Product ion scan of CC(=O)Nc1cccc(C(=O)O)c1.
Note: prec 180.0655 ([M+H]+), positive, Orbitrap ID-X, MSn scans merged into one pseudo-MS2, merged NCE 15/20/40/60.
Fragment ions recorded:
       m/e         RA annotation
   180.065        156  C9H10NO3+
   162.055        999   C9H8NO2+
   152.070        269  C8H10NO2+
   138.055         49   C7H8NO2+
   134.060        235    C8H8NO+
   110.060        116    C6H8NO+
   106.065         58     C7H8N+
    95.049        179     C6H7O+
    94.065        109     C6H8N+
    93.033         80     C6H5O+
    92.049        492     C6H6N+
    79.054         79      C6H7+
    77.038         30      C6H5+
    65.038        676
    43.018        236     C2H3O+
